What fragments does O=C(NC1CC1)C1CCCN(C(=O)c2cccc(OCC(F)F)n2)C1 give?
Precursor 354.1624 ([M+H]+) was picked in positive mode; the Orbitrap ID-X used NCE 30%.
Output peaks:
Mass | rel. int. | ion
151.123 | 33 | C9H15N2+
176.052 | 45 | 
186.036 | 2 | C8H6F2NO2+
204.047 | 100 | 
225.084 | 5 | C11H11F2N2O+
297.105 | 21 | C14H15F2N2O3+
